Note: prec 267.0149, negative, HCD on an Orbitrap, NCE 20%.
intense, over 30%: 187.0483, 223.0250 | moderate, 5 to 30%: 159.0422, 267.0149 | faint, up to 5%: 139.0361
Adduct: [M-H]-
Formula: C9H8ClF3N2O2
Fragments: 223.0250 C8H7ClF3N2-, 187.0483 C8H6F3N2-
Smiles: C1(c2c(Cl)c(C(F)(F)F)nn2CC(=O)O)CC1
